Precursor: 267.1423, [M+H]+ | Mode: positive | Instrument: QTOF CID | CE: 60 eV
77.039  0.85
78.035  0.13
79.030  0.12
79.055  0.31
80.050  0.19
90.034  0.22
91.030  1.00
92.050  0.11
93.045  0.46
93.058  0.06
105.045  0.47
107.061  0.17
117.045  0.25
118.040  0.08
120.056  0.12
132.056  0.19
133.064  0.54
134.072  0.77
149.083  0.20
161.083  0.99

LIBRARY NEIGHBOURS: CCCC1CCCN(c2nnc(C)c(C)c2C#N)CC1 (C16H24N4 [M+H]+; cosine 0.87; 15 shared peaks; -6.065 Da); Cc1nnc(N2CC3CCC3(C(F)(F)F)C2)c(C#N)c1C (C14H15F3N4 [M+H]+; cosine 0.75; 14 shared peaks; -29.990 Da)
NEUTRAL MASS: 266.1343
CANDIDATE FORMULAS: C13H16F2N4 (+2.7 ppm), C12H21ClF2N2 (-4.2 ppm), C11H22O7 (-5.7 ppm), C12H20F2O4 (+7.7 ppm), C8H19FN6OS (+9.5 ppm); 14 CHNOPSFCl formulas within 10 ppm
FORMULA: C13H16F2N4
SMILES: Cc1nnc(NCC2CCCC2(F)F)c(C#N)c1C
